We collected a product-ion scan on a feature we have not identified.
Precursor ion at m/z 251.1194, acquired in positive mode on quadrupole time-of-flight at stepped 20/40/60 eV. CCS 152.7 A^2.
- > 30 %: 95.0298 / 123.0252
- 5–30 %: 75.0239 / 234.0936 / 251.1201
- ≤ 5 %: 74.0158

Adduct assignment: [M+H]+
Give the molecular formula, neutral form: C13H15FN2O2
Give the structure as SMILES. CC1CN(C(=O)c2ccc(F)cc2)CC1C(N)=O
